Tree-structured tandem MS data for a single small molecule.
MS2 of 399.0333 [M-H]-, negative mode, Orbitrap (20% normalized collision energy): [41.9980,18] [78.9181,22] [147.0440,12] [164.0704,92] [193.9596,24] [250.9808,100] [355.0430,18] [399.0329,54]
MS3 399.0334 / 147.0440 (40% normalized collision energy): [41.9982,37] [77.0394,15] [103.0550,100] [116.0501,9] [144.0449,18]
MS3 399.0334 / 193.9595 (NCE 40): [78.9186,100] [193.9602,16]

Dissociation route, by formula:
C19H16BrN2O3-, minus C10H9BrN2O gives C9H7O2-
C19H16BrN2O3-, minus C11H11NO3 gives C8H5BrN-
From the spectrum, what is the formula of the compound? C19H17BrN2O3. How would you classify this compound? Amino acids, peptides, and analogues. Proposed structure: c12ccn(CC(=O)NC(Cc3ccccc3)C(=O)O)c1cccc2Br.
